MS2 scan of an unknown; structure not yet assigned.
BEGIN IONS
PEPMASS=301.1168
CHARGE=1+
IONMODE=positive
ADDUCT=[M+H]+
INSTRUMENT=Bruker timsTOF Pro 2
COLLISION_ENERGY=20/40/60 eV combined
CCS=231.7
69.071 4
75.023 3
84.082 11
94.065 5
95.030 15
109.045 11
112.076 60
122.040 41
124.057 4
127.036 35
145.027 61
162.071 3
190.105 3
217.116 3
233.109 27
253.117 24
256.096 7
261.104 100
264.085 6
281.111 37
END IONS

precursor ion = C14H16F3N2O2+
neutral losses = FH (hydrogen fluoride) to 281.111; CH3NO (formamide (or NH3 + CO)) to 256.096
formula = C14H15F3N2O2
rdbe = 7
smiles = NC(=O)C1CCCN(C(=O)C(F)(F)c2ccc(F)cc2)C1
name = 1-[2,2-difluoro-2-(4-fluorophenyl)acetyl]piperidine-3-carboxamide
